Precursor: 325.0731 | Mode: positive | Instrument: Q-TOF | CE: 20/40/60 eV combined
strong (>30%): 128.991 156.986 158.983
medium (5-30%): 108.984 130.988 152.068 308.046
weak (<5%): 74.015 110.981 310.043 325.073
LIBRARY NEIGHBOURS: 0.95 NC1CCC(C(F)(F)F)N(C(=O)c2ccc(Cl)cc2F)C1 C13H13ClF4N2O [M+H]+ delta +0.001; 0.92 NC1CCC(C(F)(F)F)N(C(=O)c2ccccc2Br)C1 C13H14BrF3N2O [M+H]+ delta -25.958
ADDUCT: [M+H]+
FORMULA: C13H13ClF4N2O
SMILES: NC1CCC(C(F)(F)F)N(C(=O)c2cccc(F)c2Cl)C1
